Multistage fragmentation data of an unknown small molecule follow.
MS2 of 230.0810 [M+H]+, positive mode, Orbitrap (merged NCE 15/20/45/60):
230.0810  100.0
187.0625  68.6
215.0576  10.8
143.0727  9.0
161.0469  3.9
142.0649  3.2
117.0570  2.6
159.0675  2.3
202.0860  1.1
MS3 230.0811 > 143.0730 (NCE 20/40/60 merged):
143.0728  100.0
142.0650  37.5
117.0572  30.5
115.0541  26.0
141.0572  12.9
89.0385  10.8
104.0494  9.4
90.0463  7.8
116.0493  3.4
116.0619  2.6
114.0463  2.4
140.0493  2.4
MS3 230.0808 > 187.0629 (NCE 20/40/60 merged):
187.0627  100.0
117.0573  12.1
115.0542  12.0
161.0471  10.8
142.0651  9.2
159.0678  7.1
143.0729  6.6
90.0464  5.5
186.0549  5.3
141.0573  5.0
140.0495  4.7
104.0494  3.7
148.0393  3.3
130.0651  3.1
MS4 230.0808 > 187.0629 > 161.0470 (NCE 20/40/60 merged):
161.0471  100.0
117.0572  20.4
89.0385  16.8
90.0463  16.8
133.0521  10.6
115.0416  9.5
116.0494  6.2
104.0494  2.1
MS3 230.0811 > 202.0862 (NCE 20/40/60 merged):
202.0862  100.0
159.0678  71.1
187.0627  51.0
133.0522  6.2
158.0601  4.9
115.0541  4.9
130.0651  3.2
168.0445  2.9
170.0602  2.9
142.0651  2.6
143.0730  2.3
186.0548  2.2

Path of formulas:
C13H12NO3+ -(C3H3O3)-> C10H9N+
C13H12NO3+ -(C2H3O)-> C11H9NO2+ -(C2H2)-> C9H7NO2+
C13H12NO3+ -(CO)-> C12H12NO2+
Formula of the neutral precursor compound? C13H11NO3
Putative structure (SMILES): COc1ccc(-c2cncc(C(=O)O)c2)cc1
